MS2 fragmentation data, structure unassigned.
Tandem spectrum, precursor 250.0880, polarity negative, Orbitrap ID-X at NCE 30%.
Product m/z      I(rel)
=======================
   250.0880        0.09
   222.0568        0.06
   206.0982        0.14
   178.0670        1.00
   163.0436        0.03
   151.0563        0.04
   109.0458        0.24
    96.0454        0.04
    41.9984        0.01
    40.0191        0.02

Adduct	[M-H]-
Neutral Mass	251.0958
Fragments	222.0568 C11H9FNO3-; 206.0982 C12H13FNO-; 178.0670 C10H9FNO-; 109.0458 C7H6F-; 96.0454 C5H6NO-
Neutral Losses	C2H4 (ethylene) to 222.0568; CO2 (carbon dioxide) to 206.0982
Formula	C13H14FNO3
Rdbe	7
Groups	carboxylic acid; amide; benzene ring; aryl fluoride
Smiles	Cc1cc(F)cc(C(=O)NC2(C(=O)O)CCC2)c1
